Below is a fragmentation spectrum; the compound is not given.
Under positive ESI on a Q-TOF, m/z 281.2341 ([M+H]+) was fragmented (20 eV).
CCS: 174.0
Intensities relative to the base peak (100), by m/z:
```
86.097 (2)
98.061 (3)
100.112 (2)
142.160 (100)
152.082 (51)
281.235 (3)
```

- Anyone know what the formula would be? C15H28N4O
- Functional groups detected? tertiary amine, pyrrolidine
- What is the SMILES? CC(C)CN(Cc1nnc(N2CCCC2)o1)CC(C)C
